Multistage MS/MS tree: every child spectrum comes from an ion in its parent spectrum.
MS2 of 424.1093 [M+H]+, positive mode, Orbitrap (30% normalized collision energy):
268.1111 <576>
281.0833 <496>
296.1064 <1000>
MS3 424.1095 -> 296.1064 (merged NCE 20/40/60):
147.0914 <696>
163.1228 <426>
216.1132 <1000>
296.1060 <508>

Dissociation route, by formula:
C19H23ClN3O4S+ -(C6H5ClO)-> C13H18N3O3S+
{"formula": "C19H22ClN3O4S", "smiles": "Cc1cc2c(cc1NC(=O)C(C)(C)Oc1ccc(Cl)cc1)N(C)S(=O)(=O)N2C"}
